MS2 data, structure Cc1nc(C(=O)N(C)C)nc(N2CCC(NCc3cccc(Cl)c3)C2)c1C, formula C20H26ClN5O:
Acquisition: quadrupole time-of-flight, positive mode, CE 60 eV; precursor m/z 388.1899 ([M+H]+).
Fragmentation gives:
89.0396	6	C7H5+
93.0457	7
105.0456	6	C6H5N2+
119.0613	6
120.0661	11
122.0730	5
125.0162	100	C7H6Cl+
134.0729	14
146.0724	11
147.0925	4	C9H11N2+
148.0883	5
157.0767	6	C10H9N2+
161.0853	8
162.0916	36
174.1034	10	C10H12N3+
175.1001	5
189.1142	6	C10H13N4+
219.1250	9
Ion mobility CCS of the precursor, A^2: 184.0
